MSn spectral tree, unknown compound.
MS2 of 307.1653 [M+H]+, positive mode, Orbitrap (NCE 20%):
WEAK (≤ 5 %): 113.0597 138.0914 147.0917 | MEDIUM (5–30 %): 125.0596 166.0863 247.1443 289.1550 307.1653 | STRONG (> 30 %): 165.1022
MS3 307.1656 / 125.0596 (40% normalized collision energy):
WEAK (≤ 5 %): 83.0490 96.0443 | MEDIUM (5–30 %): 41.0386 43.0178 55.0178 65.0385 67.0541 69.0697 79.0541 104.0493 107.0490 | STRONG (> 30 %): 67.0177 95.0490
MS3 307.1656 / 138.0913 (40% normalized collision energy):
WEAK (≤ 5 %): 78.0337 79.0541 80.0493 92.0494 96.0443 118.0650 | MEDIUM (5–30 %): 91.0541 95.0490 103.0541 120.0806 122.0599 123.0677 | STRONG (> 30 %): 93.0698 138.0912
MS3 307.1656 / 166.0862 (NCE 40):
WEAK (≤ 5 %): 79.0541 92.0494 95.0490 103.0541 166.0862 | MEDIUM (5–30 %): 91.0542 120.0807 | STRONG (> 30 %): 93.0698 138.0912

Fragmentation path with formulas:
C16H23N2O4+, minus C9H14N2O2 gives C7H9O2+
- Elemental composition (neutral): C16H22N2O4
- SMILES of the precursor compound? n1cc(C(C)C)ccc1C(=O)NC1(CC(=O)O)CCOCC1
